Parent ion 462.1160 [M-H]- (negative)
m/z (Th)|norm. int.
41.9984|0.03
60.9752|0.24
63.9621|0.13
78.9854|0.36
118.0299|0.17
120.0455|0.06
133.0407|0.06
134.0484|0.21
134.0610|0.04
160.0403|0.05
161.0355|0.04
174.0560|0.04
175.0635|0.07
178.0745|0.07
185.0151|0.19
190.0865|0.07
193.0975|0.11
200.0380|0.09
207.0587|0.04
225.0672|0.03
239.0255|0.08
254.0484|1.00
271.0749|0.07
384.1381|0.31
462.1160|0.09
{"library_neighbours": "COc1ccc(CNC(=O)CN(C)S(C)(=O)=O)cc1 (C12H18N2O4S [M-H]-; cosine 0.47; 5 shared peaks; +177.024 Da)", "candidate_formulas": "C21H25N3O5S2 (-0.6 ppm), C16H24Cl2FN9S (-0.8 ppm), C21H19F6NO4 (+3.1 ppm); 149 CHNOPSFCl formulas within 5 ppm", "formula": "C21H25N3O5S2", "rdbe": "11", "smiles": "COc1ccc(N(C(C)C(=O)NN=Cc2ccc(OC3CSC3)cc2)S(C)(=O)=O)cc1", "instrument": "Orbitrap ID-X", "collision_energy": "NCE 20/30/60 merged"}
